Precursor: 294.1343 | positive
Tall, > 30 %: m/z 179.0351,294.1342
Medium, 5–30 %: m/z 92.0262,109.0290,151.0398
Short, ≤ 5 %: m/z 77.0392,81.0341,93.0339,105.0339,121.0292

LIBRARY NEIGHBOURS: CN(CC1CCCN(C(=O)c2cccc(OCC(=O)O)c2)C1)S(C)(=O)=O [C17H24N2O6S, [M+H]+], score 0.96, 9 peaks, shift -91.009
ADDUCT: [M+H]+
CANDIDATE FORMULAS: C16H15N5O (-2.2 ppm), C15H19NO5 (+2.4 ppm), C12H23NO5S (-9.1 ppm); 23 CHNOPSFCl formulas within 10 ppm
FORMULA: C15H19NO5
FRAGMENTS: 179.0351 C9H7O4+; 151.0398 C8H7O3+; 121.0292 C7H5O2+; 109.0290 C6H5O2+; 105.0339 C7H5O+; 93.0339 C6H5O+; 92.0262 C6H4O+; 77.0392 C6H5+
DIAGNOSTIC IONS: 105.0339 = benzoyl, 77.0392 = phenyl
SMILES: O=C(O)COc1cccc(C(=O)NCC2CCCOC2)c1
INSTRUMENT: Bruker timsTOF Pro 2
COLLISION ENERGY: 20/40/60 eV combined
CCS: 170.3
